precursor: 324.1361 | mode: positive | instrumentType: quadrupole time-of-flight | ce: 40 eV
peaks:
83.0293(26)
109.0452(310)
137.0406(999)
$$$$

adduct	[M+H]+
formula	C15H18FN3O4
fragments	137.0406 C8H6FO+; 109.0452 C7H6F+
smiles	COC1CN(C(=O)c2ccc(F)c(C)c2)CC1NC(=O)C(N)=O
